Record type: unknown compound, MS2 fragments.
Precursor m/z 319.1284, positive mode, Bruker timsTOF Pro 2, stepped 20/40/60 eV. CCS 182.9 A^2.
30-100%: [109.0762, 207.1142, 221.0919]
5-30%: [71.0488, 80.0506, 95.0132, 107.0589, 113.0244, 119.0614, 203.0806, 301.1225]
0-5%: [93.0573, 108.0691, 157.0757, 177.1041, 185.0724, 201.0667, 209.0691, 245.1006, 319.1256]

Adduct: [M+H]+
Formula: C16H18N2O5
Smiles: O=C(Nc1ccc(NC(=O)C2(C(=O)O)CC2)cc1)C1CCCO1
Name: 1-{[4-(oxolane-2-amido)phenyl]carbamoyl}cyclopropane-1-carboxylic acid
